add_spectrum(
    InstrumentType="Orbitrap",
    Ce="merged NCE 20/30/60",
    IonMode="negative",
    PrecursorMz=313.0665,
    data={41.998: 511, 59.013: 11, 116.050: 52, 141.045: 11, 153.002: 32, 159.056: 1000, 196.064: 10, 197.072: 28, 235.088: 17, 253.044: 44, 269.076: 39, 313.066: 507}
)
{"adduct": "[M-H]-", "candidate_formulas": "C7H14F4N2O7 (+0.2 ppm), C8H16ClFN6O2S (+3.1 ppm), C14H11FN6S (-3.9 ppm), C16H14N2O3S (+4.0 ppm), C14H16F2N2S2 (+4.7 ppm); 33 CHNOPSFCl formulas within 5 ppm", "formula": "C16H14N2O3S", "fragments": "269.076 C15H13N2OS-, 253.044 C14H9N2OS-, 159.056 C9H7N2O-, 153.002 C7H5O2S-, 116.050 C8H6N-, 41.998 CNO-", "neutral_losses": "CO2 (carbon dioxide) to 269.076; C2H4O2 (acetic acid) to 253.044", "diagnostic_ions": "41.998 = cyanate", "smiles": "c12cc[nH]c1cc(C(=O)NC(CC(=O)O)c1cccs1)cc2"}
